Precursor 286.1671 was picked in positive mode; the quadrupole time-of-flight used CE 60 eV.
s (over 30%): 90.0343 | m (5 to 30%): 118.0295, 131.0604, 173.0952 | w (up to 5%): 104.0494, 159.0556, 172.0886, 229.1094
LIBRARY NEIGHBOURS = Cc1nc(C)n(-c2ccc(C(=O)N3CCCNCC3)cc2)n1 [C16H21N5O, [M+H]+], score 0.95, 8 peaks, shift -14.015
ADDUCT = [M+H]+
FORMULA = C15H19N5O
FRAGMENTS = 172.0886 C10H10N3+; 159.0556 C9H7N2O+; 131.0604 C8H7N2+; 118.0295 C7H4NO+; 104.0494 C7H6N+; 90.0343 C6H4N+
RDBE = 9
SMILES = Cc1nc(C)n(-c2ccc(C(=O)N3CCC(N)C3)cc2)n1
NAME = (3R)-1-[4-(3,5-dimethyl-1H-1,2,4-triazol-1-yl)benzoyl]pyrrolidin-3-amine
